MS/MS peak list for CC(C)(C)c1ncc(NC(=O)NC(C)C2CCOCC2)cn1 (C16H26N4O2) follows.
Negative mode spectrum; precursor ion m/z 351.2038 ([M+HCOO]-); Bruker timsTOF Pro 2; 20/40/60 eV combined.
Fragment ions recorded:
(134.0721 2)(C7H8N3-) (135.0805 13) (150.1038 100)(C8H12N3-) (305.1981 64)(C16H25N4O2-)
CCS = 195.6
